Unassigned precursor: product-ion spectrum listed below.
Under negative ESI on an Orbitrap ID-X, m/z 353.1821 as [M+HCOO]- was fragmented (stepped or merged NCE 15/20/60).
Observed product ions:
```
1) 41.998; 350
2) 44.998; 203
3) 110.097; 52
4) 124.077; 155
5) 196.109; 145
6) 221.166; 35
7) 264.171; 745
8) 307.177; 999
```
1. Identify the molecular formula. C15H24N4O3
2. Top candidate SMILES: CC(C)(C)n1cc(CNC(=O)NCC2CCC2)c(=O)[nH]c1=O
